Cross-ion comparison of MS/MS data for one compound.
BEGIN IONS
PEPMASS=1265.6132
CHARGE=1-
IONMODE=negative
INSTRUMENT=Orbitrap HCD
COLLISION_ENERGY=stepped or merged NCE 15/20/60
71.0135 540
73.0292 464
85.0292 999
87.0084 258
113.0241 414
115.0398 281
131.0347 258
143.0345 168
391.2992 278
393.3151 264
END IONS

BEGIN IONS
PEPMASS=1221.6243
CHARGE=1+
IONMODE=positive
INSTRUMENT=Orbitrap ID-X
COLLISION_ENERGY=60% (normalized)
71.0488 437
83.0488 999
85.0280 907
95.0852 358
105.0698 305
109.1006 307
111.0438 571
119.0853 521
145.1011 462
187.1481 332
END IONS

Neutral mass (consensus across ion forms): 1220.6150 from 1265.6132 as [M+HCOO]-, 1220.6170 from 1221.6243 as [M+H]+
Which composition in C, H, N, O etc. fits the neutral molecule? C59H96O26. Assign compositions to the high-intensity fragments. from the [M+H]+ precursor, 111.0438 C6H7O2+; 85.0280 C4H5O2+; 83.0488 C5H7O+; 71.0488 C4H7O+. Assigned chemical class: Prenol lipids / Terpene glycosides. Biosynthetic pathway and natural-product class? Terpenoids; Triterpenoids; Oleanane triterpenoids. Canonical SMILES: CC1OC(OC2C(O)COC(OC3C(C)OC(OC4C(OC(=O)C56CCC(C)(C)CC5C5=CCC7C8(C)CC(O)C(OC9OC(C)C(O)C(O)C9O)C(C)(CO)C8CCC7(C)C5(C)CC6O)OC(C)C(O)C4O)C(O)C3O)C2O)C(O)C(O)C1O.
